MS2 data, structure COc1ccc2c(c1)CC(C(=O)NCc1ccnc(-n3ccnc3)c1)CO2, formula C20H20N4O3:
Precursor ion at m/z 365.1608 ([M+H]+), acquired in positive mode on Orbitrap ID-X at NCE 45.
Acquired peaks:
+ (<5%): 163.0756,158.0714,173.0825,350.1378
++ (5-30%): 365.1610,175.0982,159.0793
+++ (>30%): 229.1088
